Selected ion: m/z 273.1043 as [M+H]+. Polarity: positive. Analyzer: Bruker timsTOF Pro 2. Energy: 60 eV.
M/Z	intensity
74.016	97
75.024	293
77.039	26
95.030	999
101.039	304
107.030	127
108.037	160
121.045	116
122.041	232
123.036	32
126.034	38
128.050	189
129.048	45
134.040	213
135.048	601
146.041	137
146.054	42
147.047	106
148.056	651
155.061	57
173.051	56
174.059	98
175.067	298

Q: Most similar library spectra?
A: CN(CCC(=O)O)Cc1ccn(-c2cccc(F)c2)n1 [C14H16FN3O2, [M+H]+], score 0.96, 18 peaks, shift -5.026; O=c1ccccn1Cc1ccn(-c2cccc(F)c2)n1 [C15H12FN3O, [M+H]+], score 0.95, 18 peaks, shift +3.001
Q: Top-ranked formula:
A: C15H13FN2O2
Q: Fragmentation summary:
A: 175.067 C10H8FN2+; 174.059 C10H7FN2+; 155.061 C10H7N2+; 146.041 C9H5FN+; 95.030 C6H4F+
Q: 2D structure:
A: c1cc(F)ccc1-n1ccc(CC(=O)OC(C)C#C)n1
